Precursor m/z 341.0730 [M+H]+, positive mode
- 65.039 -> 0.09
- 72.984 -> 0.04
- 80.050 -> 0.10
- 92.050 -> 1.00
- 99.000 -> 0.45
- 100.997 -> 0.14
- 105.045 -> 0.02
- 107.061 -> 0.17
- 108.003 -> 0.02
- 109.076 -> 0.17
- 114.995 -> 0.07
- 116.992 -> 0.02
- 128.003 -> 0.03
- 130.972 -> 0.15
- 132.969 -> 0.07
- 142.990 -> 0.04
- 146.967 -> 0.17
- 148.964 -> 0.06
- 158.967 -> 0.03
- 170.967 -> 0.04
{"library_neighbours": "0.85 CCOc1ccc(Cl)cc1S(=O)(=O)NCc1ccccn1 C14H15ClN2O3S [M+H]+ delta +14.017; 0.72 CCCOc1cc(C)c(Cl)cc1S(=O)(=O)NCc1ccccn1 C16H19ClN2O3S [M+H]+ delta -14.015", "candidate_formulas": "C15H17ClN2O3S (+2.6 ppm), C11H17ClN2O8 (-4.8 ppm), C9H18ClN6O2PS (+5.6 ppm); 118 CHNOPSFCl formulas within 10 ppm", "formula": "C15H17ClN2O3S", "precursor_ion": "C15H18ClN2O3S+", "fragments": "146.967 C5H4ClOS+, 99.000 C5H4Cl+, 92.050 C6H6N+", "groups": "sulfonamide, benzene ring, pyridine, aryl chloride", "smiles": "CCCOc1ccc(Cl)cc1S(=O)(=O)NCc1ccccn1", "instrument": "Bruker timsTOF Pro 2", "collision_energy": "60 eV", "ccs": "178.5"}
